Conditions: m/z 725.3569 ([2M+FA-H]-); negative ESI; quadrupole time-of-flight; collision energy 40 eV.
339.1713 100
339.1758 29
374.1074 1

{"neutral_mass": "340.1787", "formula": "C20H24N2O3", "fragments": "339.1713 C20H23N2O3-", "rdbe": "10"}
